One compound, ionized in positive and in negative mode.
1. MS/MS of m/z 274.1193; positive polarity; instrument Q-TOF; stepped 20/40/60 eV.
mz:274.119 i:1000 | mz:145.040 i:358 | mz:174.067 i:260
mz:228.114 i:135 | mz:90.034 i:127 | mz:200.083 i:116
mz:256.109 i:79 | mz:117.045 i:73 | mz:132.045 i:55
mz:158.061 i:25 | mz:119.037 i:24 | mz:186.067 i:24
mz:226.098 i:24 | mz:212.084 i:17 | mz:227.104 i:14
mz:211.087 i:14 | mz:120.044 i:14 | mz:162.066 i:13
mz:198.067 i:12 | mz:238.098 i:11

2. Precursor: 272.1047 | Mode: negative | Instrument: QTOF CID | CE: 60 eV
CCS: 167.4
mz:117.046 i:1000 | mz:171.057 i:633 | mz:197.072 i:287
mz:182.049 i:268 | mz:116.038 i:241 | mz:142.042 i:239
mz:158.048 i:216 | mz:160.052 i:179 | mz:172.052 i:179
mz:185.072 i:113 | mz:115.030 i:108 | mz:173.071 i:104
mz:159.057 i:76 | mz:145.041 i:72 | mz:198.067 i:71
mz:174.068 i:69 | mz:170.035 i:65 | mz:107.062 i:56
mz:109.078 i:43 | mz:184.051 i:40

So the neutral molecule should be 273.1120 from 274.1193 as [M+H]+; 273.1120 from 272.1047 as [M-H]-.
formula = C14H15N3O3
fragments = from the [M+H]+ precursor, 228.114 C13H14N3O+, 200.083 C11H10N3O+, 174.067 C9H8N3O+, 145.040 C8H5N2O+, 90.034 C6H4N+
smiles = O=C(O)C1CCN(c2nc3ccccc3c(=O)[nH]2)CC1
